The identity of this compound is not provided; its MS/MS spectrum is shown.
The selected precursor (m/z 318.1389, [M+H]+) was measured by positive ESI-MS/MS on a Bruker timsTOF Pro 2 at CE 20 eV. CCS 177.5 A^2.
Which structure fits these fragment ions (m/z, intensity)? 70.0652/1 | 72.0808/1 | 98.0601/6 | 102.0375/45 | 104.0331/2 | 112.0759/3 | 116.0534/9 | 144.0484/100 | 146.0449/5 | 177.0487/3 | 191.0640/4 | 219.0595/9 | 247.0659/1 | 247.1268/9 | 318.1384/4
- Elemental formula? C15H19N5OS
- Substructures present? amide; thioether; benzene ring; pyrrolidine
- What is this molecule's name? 2-[1-(3,4-dimethylphenyl)tetrazol-5-yl]sulfanyl-1-pyrrolidin-1-ylethanone
- Please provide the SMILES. Cc1ccc(-n2nnnc2SCC(=O)N2CCCC2)cc1C
